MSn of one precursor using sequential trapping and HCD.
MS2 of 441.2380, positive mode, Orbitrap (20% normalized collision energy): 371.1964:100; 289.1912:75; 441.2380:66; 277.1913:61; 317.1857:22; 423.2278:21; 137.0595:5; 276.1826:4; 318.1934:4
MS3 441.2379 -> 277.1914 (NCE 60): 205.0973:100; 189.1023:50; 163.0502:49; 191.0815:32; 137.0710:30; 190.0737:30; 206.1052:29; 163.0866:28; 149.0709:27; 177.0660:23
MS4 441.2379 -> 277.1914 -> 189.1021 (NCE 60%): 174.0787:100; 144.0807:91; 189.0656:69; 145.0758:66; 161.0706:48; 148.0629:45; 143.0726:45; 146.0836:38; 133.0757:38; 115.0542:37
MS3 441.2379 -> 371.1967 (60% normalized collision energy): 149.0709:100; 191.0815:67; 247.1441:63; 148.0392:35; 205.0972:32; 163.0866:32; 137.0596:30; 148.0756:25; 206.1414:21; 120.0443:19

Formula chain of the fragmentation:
C25H33N2O5+ -(C9H8O3)-> C16H25N2O2+ -(C5H12O)-> C11H13N2O+
C25H33N2O5+ -(C4H6O)-> C21H27N2O4+
Which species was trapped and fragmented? [M+H]+
Candidate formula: C25H32N2O5
Canonical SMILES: COc1cccc(OCC(=O)Nc2ccc3c(c2)N(CCC(C)C)C(=O)C(C)(C)CO3)c1
